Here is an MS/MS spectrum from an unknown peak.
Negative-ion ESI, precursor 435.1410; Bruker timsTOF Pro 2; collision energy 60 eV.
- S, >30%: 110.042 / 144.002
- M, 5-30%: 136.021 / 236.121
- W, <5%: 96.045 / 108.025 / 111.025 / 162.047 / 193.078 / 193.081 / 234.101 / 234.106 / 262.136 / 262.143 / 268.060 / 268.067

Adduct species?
[M-H]-
Formula:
C21H23ClF2N4O2
Functional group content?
amide, tertiary amine, benzene ring, piperazine, aryl fluoride, aryl chloride
Molecular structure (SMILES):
CC(C(=O)Nc1ccc(F)cc1Cl)N1CCN(CC(=O)Nc2cccc(F)c2)CC1
